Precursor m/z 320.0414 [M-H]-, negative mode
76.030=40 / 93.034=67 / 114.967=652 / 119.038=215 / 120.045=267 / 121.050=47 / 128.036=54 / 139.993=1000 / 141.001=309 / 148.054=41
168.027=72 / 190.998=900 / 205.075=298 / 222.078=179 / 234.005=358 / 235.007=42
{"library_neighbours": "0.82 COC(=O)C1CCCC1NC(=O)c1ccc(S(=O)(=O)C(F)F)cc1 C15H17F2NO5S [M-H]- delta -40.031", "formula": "C12H13F2NO5S", "fragments": "234.005 C8H6F2NO3S-, 190.998 C7H5F2O2S-, 141.001 C6H5O2S-, 139.993 C6H4O2S-, 114.967 CHF2O2S-", "name": "3-[(4-difluoromethanesulfonylphenyl)formamido]-2-methylpropanoic acid", "smiles": "CC(CNC(=O)c1ccc(S(=O)(=O)C(F)F)cc1)C(=O)O", "instrument": "Bruker timsTOF Pro 2", "collision_energy": "40 eV", "ccs": "181.3"}
